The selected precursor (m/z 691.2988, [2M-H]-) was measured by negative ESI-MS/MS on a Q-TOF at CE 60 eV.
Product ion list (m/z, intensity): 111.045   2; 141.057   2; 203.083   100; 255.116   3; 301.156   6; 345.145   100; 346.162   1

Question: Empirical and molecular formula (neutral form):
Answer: C18H22N2O5
Question: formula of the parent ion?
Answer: C36H43N4O10-
Question: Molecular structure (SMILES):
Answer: N(C(=O)c1ccc2c(c1)CCN2C(C)=O)C1(CC(=O)O)CCOCC1
Question: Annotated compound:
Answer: 2-[4-(1-acetyl-2,3-dihydro-1H-indole-5-amido)oxan-4-yl]acetic acid
